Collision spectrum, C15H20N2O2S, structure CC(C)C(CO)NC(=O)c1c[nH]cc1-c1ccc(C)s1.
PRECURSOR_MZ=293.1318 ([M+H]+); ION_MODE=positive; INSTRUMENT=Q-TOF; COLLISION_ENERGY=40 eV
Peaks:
190.0320 999
162.0379 286
118.0675 78
157.0528 75
118.0720 41
161.0306 40
135.0278 39
118.0635 36
189.0489 32
163.0242 31
165.0622 28
103.0539 27
175.0099 26
117.0578 25
189.9969 23
128.0493 21
